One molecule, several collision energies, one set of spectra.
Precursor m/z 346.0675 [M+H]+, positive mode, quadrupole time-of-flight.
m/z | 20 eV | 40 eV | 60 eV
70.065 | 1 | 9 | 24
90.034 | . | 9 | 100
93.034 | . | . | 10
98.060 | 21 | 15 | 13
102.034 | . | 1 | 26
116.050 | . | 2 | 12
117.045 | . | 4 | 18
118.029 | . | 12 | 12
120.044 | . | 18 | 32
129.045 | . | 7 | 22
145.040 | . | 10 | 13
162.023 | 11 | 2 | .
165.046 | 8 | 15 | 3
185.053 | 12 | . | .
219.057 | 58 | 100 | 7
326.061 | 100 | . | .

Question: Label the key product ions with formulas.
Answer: 326.061 C13H13FN3O4S+, 185.053 C8H7F2N2O+, 165.046 C8H6FN2O+, 145.040 C8H5N2O+, 117.045 C7H5N2+, 93.034 C6H5O+, 70.065 C4H8N+
Question: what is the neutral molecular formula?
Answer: C13H13F2N3O4S
Question: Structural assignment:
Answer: O=S1(=O)C(c2nc(-c3ccccc3OC(F)F)no2)CCN1C
